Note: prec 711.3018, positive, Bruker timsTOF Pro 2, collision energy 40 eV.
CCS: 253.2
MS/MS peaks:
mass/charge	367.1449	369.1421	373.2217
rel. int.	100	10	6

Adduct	[2M+Na]+
Formula	C19H24N2O2S
Precursor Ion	C38H48N4NaO4S2+
Rdbe	9
